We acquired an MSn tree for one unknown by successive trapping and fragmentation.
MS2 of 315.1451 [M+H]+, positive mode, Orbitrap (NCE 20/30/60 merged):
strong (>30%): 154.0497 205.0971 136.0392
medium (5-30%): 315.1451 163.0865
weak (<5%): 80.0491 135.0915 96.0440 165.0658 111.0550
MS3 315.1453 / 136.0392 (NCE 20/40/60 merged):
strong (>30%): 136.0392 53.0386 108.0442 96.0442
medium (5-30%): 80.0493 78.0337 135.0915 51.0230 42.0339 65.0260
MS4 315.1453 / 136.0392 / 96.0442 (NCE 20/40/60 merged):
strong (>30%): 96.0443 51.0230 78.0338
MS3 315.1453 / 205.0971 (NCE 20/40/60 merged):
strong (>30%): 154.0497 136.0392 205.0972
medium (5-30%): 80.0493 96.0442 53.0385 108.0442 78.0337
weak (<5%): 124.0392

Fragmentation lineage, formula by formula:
C16H19N4O3+, minus C9H13N3O gives C7H6NO2+, minus C2O gives C5H6NO+
C16H19N4O3+, minus C5H6N2O gives C11H13N2O2+
- Best-fit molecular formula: C16H18N4O3
- Candidate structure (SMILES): Cc1ccc(OC2CCN(C(=O)c3cccn(C)c3=O)C2)nn1
